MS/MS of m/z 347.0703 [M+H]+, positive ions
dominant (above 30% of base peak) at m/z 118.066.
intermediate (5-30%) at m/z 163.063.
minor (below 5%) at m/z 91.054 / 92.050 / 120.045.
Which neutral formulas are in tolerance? C22H12F2S (+0.7 ppm), C14H8F2N6O3 (+1.2 ppm), C16H14N2O5S (+2.0 ppm), C13H15F5O3S (-9.2 ppm); 119 CHNOPSFCl formulas within 10 ppm. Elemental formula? C16H14N2O5S. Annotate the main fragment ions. 163.063 C9H9NO2+; 118.066 C8H8N+. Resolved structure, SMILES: NC(=O)c1cccc(S(=O)(=O)N2c3ccccc3CC2C(=O)O)c1. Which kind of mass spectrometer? Bruker timsTOF Pro 2. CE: 40 eV. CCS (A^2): 175.6.
